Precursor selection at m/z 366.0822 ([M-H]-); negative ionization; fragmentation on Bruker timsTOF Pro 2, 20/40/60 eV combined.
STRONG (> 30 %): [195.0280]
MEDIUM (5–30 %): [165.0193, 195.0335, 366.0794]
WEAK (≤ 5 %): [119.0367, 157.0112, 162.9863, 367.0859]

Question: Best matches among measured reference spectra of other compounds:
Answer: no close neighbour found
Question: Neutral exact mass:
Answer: 367.0890
Question: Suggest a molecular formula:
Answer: C17H18FNO5S
Question: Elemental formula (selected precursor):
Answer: C17H17FNO5S-
Question: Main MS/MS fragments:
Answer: 195.0280 C10H8FOS-
Question: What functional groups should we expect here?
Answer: ester, amide, methoxy, benzene ring, thiophene, aryl fluoride
Question: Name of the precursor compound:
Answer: methyl 3-[4-fluoro-3-(methoxymethyl)-1-benzothiophene-2-amido]oxolane-3-carboxylate
Question: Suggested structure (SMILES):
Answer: COCc1c(C(=O)NC2(C(=O)OC)CCOC2)sc2cccc(F)c12
